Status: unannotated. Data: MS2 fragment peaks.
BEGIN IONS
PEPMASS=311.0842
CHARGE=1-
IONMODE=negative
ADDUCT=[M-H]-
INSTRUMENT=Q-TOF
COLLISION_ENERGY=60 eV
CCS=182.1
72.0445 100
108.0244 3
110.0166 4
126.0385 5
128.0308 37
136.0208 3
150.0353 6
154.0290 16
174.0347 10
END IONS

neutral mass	312.0922
precursor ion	C14H13F2N2O4-
fragments	154.0290 C10H4NO-; 136.0208 C7H3FNO-; 128.0308 C6H4F2N-; 108.0244 C6H3FN-; 72.0445 C3H6NO-
formula	C14H14F2N2O4
rdbe	8
groups	carboxylic acid; amide; lactam; benzene ring; aryl fluoride
smiles	CC(C(=O)O)C(=O)NC1CC(=O)N(c2c(F)cccc2F)C1
